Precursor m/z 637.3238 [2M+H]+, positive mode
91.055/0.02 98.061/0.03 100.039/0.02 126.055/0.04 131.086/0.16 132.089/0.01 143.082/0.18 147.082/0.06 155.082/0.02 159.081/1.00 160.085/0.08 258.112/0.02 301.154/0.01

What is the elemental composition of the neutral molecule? C17H22N2O4. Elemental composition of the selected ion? C34H45N4O8+. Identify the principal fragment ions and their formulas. 159.081 C11H11O+, 147.082 C10H11O+, 143.082 C6H11N2O2+, 131.086 C10H11+, 126.055 C6H8NO2+. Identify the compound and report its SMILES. C1(C(=O)NCC(Cc2cccc(C)c2)C(=O)O)CC(=O)N(C)C1. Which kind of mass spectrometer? Bruker timsTOF Pro 2. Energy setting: 60 eV. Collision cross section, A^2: 243.4.
